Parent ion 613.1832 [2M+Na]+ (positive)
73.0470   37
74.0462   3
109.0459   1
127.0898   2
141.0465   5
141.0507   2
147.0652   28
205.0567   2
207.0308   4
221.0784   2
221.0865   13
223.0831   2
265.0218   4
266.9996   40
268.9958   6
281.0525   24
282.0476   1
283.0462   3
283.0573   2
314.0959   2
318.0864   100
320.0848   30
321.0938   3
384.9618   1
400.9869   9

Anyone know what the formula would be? C15H18ClNO3. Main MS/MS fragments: 318.0864 C15H18ClNNaO3+, 141.0465 C8H10Cl+. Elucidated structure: O=C(NCc1cc(Cl)cc2c1OCC2)C1CCCOC1. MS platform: Bruker timsTOF Pro 2. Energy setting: 60 eV. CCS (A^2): 230.4.
